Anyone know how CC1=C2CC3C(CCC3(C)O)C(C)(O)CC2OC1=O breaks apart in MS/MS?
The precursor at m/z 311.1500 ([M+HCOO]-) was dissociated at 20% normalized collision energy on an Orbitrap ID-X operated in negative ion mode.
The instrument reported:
265.1433:46 247.1328:52 44.9979:999
